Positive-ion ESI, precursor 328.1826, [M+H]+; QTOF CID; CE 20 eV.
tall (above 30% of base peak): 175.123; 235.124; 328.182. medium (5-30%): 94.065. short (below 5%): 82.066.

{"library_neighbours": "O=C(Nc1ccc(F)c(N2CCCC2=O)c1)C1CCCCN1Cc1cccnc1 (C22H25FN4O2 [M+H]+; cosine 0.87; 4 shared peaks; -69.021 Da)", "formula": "C19H22FN3O", "fragments": "235.124 C13H16FN2O+, 175.123 C11H15N2+, 94.065 C6H8N+", "rdbe": "10", "groups": "amide, tertiary amine, benzene ring, pyridine, piperidine, aryl fluoride", "smiles": "Cc1ccc(NC(=O)C2CCCCN2Cc2cccnc2)c(F)c1"}
